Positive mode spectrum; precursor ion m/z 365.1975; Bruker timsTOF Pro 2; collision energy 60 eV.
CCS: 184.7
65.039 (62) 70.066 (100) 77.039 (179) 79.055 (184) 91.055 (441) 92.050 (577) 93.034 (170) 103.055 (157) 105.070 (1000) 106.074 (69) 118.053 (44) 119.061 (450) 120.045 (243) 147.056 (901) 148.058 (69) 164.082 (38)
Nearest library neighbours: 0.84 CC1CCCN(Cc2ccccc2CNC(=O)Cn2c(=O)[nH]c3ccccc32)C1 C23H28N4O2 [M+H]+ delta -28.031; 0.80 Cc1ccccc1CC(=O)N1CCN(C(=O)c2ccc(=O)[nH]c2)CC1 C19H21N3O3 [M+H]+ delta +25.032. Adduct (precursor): [M+H]+. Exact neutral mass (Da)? 364.1899. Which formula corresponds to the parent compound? C21H24N4O2. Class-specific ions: 91.055 = benzyl/tropylium; 77.039 = phenyl; 70.066 = pyrrolinium (proline/pyrrolidine immonium). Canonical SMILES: C(=O)(CCc1ccccc1)N1CCC(NC(=O)c2cncnc2C2CC2)C1.
